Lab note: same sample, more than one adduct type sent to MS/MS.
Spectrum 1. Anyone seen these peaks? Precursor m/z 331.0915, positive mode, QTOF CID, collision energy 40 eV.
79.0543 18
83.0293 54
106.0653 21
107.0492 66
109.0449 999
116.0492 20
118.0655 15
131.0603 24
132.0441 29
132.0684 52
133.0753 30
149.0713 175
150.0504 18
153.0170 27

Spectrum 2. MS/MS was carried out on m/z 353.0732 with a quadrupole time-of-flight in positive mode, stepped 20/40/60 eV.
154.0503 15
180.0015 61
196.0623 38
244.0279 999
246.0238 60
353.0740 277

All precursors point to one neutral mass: 330.0842 from 331.0915 as [M+H]+; 330.0840 from 353.0732 as [M+Na]+.
Q: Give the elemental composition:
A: C17H15FN2O2S
Q: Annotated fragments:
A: from the [M+H]+ precursor, 133.0753 C8H9N2+; 132.0684 C8H8N2+; 109.0449 C7H6F+
Q: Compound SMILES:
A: Cc1ccccc1-c1noc(CS(=O)Cc2cccc(F)c2)n1
